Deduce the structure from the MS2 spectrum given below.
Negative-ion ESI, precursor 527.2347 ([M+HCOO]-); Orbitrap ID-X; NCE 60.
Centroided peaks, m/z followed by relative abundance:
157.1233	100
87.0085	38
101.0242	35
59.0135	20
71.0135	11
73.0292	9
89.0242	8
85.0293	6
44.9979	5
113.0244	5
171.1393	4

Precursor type [M+HCOO]-; M(neutral) = 527.2347 - 44.9982 = 482.2365 Da.
103 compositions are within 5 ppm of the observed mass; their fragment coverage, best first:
C21H38O12 +0.4 ppm, 100%
C34H30N2O +1.4 ppm, 100%
C22H42O7S2 -1.4 ppm, 100%
Parsimony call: C21H38O12 (+0.4 ppm, RDBE 3) beats C34H30N2O, which covers the fragments equally but needs more heteroatom kinds.
With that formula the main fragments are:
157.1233 C9H17O2-, loss of C13H22O12; fatty acyl carboxylate 9:0
101.0242 C4H5O3-, loss of C18H34O11
89.0242 C3H5O3-, loss of C19H34O11
87.0085 C3H3O3-, loss of C19H36O11
85.0293 C4H5O2-, loss of C18H34O12
73.0292 C3H5O2-, loss of C19H34O12
71.0135 C3H3O2-, loss of C19H36O12
59.0135 C2H3O2-, loss of C20H36O12; acetate or sugar cross-ring ion
44.9979 CHO2-, loss of C21H38O12
Substructures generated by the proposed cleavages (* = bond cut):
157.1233 *OC(=O)CCCCCC(C)C
Compound: CC(C)CCCCCC(=O)OCC1OC(OC2OC(CO)C(O)C(O)C2O)C(O)C(O)C1O; Formula: C21H38O12
Likely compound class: Lipids and lipid-like molecules / Saccharolipids
